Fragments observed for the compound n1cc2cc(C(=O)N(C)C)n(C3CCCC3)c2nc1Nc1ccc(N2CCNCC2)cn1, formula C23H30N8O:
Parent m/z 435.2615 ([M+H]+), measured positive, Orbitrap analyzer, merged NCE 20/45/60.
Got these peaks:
peakList = {
    435.2616: 100,
    367.2008: 10,
    340.1528: 42,
    322.1424: 37,
    309.1343: 14,
    294.1470: 59,
    267.1001: 10,
    252.1124: 50,
    189.1136: 7
}
